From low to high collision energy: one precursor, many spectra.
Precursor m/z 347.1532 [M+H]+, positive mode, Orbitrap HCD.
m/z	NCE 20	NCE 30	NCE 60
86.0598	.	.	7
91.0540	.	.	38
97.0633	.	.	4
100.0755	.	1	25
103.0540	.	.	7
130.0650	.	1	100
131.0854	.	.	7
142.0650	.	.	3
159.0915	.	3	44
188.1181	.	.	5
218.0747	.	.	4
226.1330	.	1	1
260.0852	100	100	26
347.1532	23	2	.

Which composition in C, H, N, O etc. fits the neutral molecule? C17H22N4O2S. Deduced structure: Cn1c(CCc2ccccc2)nnc1SCC(=O)N1CCOCC1. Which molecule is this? 4-methyl-5-(2-phenylethyl)-4H-1,2,4-triazol-3-yl2-(4-morpholinyl)-2-oxoethylsulfide.
